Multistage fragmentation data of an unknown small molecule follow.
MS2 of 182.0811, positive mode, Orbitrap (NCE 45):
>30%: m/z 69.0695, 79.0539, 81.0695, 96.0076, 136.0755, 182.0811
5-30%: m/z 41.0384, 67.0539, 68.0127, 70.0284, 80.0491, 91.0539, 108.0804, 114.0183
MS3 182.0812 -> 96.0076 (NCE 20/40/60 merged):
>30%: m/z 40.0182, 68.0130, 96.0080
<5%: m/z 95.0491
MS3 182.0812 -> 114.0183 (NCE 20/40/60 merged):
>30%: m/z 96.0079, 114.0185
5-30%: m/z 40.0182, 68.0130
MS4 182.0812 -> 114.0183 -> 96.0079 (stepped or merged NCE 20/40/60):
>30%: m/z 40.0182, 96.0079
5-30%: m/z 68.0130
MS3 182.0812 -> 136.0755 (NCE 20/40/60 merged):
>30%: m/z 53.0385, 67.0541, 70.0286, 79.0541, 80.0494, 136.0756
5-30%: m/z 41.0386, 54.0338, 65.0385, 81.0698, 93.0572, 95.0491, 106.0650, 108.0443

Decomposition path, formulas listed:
C9H12NO3+ -(C5H10O)-> C4H2NO2+
C9H12NO3+ -(C5H8)-> C4H4NO3+ -(H2O)-> C4H2NO2+
C9H12NO3+ -(CH2O2)-> C8H10NO+
adduct	[M+H]+
formula	C9H11NO3
smiles	O=C(O)c1coc(C2CCCC2)n1
